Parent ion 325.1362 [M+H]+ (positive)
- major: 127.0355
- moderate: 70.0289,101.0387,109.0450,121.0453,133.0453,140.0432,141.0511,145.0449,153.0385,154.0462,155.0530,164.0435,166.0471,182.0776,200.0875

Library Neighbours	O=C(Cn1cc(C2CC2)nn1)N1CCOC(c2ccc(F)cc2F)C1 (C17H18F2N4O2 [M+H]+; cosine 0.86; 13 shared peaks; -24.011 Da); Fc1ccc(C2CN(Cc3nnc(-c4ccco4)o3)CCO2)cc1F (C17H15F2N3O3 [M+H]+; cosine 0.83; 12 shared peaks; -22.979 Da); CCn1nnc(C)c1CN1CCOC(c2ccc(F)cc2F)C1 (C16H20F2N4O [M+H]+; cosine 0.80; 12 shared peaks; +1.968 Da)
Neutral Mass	324.1285
Formula	C16H18F2N2O3
Fragments	141.0511 C8H7F2+; 127.0355 C7H5F2+; 101.0387 C8H5+
Smiles	C(=O)(C1CN(C(C)=O)C1)N1CCOC(c2ccc(F)c(F)c2)C1
Instrument	Bruker timsTOF Pro 2
Collision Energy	60 eV
Ccs	170.7
